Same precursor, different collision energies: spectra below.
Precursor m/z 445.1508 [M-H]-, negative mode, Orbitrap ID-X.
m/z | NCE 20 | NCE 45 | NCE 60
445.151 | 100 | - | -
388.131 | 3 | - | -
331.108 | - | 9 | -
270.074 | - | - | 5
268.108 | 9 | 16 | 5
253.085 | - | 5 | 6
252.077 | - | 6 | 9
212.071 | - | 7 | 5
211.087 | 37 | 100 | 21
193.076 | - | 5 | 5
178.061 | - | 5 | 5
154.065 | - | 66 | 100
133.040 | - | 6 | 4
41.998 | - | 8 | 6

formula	C24H22N4O5
smiles	Cn1c(=O)c2cc(C(=O)Nc3ccc4c(c3)OCCO4)n(Cc3ccccc3)c2n(C)c1=O
